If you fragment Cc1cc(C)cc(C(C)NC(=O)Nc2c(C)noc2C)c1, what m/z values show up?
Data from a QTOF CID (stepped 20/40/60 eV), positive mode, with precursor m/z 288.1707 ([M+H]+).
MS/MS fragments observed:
ProductMz, abundance, annotation
91.055, 0.11, C7H7+
105.071, 0.20, C8H9+
115.055, 0.09, C9H7+
117.071, 0.08, C9H9+
118.078, 0.07, C9H10+
131.086, 0.09, C10H11+
133.102, 1.00, C10H13+
156.078, 0.09, C6H10N3O2+
